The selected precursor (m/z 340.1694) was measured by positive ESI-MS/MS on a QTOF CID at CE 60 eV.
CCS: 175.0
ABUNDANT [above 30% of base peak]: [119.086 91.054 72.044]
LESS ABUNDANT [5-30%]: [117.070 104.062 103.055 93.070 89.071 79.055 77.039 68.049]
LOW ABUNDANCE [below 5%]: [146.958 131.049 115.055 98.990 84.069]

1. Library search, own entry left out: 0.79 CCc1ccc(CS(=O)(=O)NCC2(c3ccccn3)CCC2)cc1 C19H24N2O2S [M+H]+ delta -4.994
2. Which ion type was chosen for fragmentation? [M+H]+
3. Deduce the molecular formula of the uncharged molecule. C16H25N3O3S
4. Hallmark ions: 77.039 = phenyl
5. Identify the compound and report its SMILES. Cc1cc(C)c(S(=O)(=O)N2CCN(C(=O)N(C)C)CC2)c(C)c1
